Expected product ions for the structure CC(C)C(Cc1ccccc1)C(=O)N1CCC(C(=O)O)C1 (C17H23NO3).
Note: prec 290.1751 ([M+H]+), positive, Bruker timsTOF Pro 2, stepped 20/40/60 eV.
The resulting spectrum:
91.055:100[C7H7+] 98.061:10[C5H8NO+] 105.071:38[C8H9+] 116.071:39[C5H10NO2+] 147.118:20[C11H15+] 175.113:3[C12H15O+] 184.097:4[C9H14NO3+] 290.176:48[C17H24NO3+]
Collision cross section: 164.5
